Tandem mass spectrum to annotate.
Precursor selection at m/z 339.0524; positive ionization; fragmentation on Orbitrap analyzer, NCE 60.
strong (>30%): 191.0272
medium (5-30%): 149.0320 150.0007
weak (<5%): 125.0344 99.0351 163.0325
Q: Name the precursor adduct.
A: [M+H]+
Q: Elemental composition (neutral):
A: C14H9F3N4OS
Q: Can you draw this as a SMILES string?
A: Cc1nc2cc(NC(=O)c3nccc(C(F)(F)F)n3)ccc2s1
Q: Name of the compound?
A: N-(2-methyl-1,3-benzothiazol-5-yl)-4-(trifluoromethyl)pyrimidine-2-carboxamide
